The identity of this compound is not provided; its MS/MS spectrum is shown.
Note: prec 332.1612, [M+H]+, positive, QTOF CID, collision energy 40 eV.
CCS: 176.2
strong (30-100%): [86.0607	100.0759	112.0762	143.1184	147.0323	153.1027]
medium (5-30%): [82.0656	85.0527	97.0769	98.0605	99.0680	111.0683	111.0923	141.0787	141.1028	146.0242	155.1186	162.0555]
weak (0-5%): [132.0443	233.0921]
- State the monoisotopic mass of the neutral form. 331.1532
- Fragment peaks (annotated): 147.0323 C8H5NO2+; 112.0762 C6H10NO+; 86.0607 C4H8NO+
- Mass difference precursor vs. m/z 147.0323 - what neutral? C9H17N2O2
- Molecular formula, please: C17H21N3O4
- Structural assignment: COc1cc(C#N)ccc1OCC(=O)N1CCN2CCOCC2C1
